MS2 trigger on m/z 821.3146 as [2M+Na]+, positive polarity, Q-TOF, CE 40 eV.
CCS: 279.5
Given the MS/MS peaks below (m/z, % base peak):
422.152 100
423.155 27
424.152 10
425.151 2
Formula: C21H25N3O3S
